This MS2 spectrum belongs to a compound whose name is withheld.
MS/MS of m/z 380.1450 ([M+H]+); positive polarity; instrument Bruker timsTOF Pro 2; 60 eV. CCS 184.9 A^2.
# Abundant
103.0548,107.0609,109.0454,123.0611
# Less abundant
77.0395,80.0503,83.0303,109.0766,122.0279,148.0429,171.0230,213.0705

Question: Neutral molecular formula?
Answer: C18H22FN3O3S
Question: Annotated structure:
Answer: Cn1cc(C2CS(=O)(=O)CCCN2C(=O)CCc2ccccc2F)cn1
